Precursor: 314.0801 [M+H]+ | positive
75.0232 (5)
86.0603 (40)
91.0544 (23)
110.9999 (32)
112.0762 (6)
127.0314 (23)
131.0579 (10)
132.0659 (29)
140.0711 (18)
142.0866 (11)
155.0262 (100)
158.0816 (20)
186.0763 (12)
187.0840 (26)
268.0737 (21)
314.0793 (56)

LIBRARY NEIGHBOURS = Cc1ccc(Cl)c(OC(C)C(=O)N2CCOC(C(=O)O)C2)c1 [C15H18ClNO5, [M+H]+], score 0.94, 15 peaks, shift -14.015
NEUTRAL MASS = 313.0717
CANDIDATE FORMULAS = C12H15N3O5S (-1.3 ppm), C14H16ClNO5 (+3.6 ppm), C13H11N7OS (-5.6 ppm), C12H12FN3O6 (+5.8 ppm); 59 CHNOPSFCl formulas within 10 ppm
FORMULA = C14H16ClNO5
GROUPS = carboxylic acid, amide, benzene ring, morpholine, aryl chloride
SMILES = CC(Oc1ccc(Cl)cc1)C(=O)N1CCOC(C(=O)O)C1
NAME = 4-[2-(4-chlorophenoxy)propanoyl]morpholine-2-carboxylic acid
INSTRUMENT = Bruker timsTOF Pro 2
COLLISION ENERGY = stepped 20/40/60 eV
